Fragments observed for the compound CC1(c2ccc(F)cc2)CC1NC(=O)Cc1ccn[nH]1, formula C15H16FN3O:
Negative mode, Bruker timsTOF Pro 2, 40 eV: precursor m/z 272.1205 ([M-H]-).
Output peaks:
Product m/z    Relative       annotation
--------------------------------------------
81.0461        1.00           C4H5N2-
107.0264       0.24           C5H3N2O-
79.0302        0.07           C4H3N2-
175.0443       0.03           C10H6FNO-
124.0518       0.03           C5H6N3O-
CCS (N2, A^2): 165.8
